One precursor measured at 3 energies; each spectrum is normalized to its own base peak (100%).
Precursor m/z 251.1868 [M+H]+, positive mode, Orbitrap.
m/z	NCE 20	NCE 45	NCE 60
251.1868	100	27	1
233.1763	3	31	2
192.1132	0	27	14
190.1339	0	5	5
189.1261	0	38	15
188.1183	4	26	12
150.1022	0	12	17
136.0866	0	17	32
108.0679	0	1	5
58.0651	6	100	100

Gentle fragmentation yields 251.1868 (C13H23N4O+) as the main ion, while stronger fragmentation makes 58.0651 (C3H8N+) the main ion.
{"fragments": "233.1763 C13H21N4+, 192.1132 C10H14N3O+, 189.1261 C11H15N3+, 188.1183 C11H14N3+, 150.1022 C8H12N3+, 136.0866 C7H10N3+, 58.0651 C3H8N+", "formula": "C13H22N4O", "smiles": "CCc1cc(N2CCC(O)(CN(C)C)C2)ncn1"}
